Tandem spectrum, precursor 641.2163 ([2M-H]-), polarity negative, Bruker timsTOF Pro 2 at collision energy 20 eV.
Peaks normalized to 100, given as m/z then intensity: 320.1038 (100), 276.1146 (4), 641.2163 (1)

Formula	C18H15N3O3
Smiles	O=C(O)C1(C(=O)Nc2cccc(-c3nc4ccccc4[nH]3)c2)CC1
